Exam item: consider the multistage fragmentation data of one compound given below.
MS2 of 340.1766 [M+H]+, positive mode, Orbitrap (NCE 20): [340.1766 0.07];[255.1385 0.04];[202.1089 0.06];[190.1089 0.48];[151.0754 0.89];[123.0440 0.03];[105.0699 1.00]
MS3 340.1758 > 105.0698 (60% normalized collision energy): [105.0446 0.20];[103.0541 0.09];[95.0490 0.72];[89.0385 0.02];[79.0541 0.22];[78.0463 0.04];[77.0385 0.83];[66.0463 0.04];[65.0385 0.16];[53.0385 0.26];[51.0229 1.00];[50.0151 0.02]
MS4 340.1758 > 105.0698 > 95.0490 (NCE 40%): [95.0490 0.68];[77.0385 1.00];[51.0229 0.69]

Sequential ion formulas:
C18H22N5O2+ -(C10H13N5O2)-> C8H9+
Q: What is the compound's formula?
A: C18H21N5O2
Q: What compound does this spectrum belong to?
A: N-{3-ethoxy-2-[(4-methylbenzyl)oxy]benzyl}-2H-tetrazol-5-amine
Q: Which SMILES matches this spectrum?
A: CCOc1cccc(CNc2nn[nH]n2)c1OCc1ccc(C)cc1
